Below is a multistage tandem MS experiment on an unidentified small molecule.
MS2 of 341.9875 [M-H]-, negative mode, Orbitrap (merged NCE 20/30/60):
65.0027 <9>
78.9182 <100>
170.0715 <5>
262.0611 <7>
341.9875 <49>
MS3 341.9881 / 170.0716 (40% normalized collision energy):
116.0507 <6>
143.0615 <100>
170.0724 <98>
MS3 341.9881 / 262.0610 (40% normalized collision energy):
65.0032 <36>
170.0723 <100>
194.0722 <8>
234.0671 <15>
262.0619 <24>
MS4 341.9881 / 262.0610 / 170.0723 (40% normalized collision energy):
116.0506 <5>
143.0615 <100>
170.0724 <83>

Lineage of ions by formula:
C15H9BrN3O2-, minus C5HBrO2 gives C10H8N3-
C15H9BrN3O2-, minus BrH gives C15H8N3O2-, minus C5O2 gives C10H8N3-
1. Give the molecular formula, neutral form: C15H10BrN3O2
2. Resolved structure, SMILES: O=C(Nc1cnc(-c2ccccc2)nc1)c1ccc(Br)o1
